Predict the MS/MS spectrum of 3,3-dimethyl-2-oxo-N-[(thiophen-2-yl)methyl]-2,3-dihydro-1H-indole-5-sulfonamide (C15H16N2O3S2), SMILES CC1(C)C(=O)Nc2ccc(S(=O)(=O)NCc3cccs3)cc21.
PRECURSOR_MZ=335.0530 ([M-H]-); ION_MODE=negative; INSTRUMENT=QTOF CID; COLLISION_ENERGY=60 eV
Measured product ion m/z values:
strong, 30-100%: 144.046 [C9H6NO-] 159.056 159.069 [C10H9NO-] | medium, 5-30%: 158.049 160.040 160.078 [C10H10NO-] 174.080 175.064
